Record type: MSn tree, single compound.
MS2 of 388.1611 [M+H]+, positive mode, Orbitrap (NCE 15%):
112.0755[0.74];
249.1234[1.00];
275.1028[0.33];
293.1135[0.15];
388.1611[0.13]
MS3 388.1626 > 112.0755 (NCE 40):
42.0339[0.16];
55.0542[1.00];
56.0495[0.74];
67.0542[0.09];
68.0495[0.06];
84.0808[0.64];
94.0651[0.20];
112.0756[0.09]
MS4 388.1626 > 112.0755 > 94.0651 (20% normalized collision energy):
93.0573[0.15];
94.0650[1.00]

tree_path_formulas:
C18H22N5O5+ -(C12H12N4O4)-> C6H10NO+ -(H2O)-> C6H8N+
formula: C18H21N5O5
smiles: Cc1noc(CNC(=O)N2CCC(C(=O)Nc3ccc4c(c3)OCO4)CC2)n1
